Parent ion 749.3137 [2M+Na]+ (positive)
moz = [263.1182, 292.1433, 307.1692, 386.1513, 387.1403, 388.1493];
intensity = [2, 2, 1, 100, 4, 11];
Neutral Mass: 363.1617
Formula: C18H25N3O3S
Precursor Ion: C36H50N6NaO6S2+
Smiles: CCN(C1CCN(C(=O)c2cccc3c2ccn3C)CC1)S(C)(=O)=O
Instrument: Bruker timsTOF Pro 2
Collision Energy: 60 eV
Ccs: 272.9
